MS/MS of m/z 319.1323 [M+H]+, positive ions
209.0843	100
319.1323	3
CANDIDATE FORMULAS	C16H19ClN4O (+0.9 ppm), C12H24ClFO6 (+1.5 ppm), C14H15FN6O2 (+3.1 ppm), C14H24ClN2O2P (-4.3 ppm), C16H21F3OS (-4.7 ppm); 27 CHNOPSFCl formulas within 5 ppm
FORMULA	C16H19ClN4O
FRAGMENTS	209.0843 C11H14ClN2+
SMILES	Cc1ccc(OCC2CCN(c3ccncc3Cl)CC2)nn1
INSTRUMENT	Orbitrap ID-X
COLLISION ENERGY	15% (normalized)
